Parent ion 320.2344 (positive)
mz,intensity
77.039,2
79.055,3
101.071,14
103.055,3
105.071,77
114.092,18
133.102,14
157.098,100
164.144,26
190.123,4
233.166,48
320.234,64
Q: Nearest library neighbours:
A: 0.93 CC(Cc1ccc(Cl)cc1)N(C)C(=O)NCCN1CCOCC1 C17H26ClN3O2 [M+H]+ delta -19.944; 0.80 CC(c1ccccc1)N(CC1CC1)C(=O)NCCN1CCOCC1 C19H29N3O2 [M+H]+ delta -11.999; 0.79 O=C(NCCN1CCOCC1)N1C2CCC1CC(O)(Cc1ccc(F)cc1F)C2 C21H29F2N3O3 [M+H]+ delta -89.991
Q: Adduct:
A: [M+H]+
Q: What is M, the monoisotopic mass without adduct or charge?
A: 319.2260
Q: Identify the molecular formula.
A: C18H29N3O2
Q: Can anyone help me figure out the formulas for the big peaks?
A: 233.166 C14H21N2O+; 164.144 C11H18N+; 157.098 C7H13N2O2+; 114.092 C6H12NO+; 105.071 C8H9+
Q: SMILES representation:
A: Cc1ccc(CC(C)N(C)C(=O)NCCN2CCOCC2)cc1
Q: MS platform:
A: Bruker timsTOF Pro 2
Q: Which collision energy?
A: stepped 20/40/60 eV
Q: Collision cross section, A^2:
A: 173.1
